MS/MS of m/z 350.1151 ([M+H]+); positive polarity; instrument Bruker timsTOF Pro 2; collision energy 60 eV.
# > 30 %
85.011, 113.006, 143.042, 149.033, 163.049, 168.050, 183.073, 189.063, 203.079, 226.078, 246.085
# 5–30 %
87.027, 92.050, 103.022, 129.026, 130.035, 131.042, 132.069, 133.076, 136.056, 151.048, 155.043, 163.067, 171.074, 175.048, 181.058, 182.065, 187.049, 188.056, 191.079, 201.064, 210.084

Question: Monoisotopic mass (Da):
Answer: 349.1072
Question: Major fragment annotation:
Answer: 246.085 C10H11F3N3O+; 226.078 C10H10F2N3O+; 203.079 C9H10F3N2+; 149.033 C5H4F3N2+; 85.011 C4H5S+
Question: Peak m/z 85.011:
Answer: C4H5S+
Question: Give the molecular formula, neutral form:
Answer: C14H18F3N3O2S
Question: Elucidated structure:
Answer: O=C(NCC1CCc2nc(C(F)(F)F)cn2C1)C1(O)CCSC1
Question: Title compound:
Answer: 3-hydroxy-N-{[2-(trifluoromethyl)-5H,6H,7H,8H-imidazo[1,2-a]pyridin-6-yl]methyl}thiolane-3-carboxamide
